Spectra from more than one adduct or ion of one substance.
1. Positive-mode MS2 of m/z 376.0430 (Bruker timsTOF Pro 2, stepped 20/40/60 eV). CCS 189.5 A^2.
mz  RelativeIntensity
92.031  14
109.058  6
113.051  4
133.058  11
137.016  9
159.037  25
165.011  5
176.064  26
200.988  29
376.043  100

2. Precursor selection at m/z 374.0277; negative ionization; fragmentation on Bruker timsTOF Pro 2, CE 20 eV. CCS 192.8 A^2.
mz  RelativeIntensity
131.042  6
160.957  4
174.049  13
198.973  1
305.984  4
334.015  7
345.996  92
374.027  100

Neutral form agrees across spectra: 375.0357 from 376.0430 as [M+H]+; 375.0350 from 374.0277 as [M-H]-.
Molecular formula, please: C15H13Cl2F2N3O2. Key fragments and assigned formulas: from the [M+H]+ precursor, 165.011 C9H6ClO+; 133.058 C5H7F2N2+; 113.051 C5H6FN2+. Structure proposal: Cn1ncc(C(=O)NC2CCOc3c2ccc(Cl)c3Cl)c1C(F)F. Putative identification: N-(7,8-dichloro-3,4-dihydro-2H-1-benzopyran-4-yl)-5-(difluoromethyl)-1-methyl-1H-pyrazole-4-carboxamide.
